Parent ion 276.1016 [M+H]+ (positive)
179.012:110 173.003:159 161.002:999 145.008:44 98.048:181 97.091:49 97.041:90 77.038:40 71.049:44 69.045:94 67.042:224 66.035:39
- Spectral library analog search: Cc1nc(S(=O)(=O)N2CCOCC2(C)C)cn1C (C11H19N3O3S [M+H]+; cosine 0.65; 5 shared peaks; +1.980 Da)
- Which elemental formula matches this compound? C10H17N3O4S
- Identify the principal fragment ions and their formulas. 161.002 C4H5N2O3S+, 98.048 C4H6N2O+, 67.042 C4H5N+
- What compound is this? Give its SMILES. Nc1noc(C)c1S(=O)(=O)NCC1(CC)COC1
- Instrument: Bruker timsTOF Pro 2
- CE: 40 eV
- CCS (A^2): 155.6
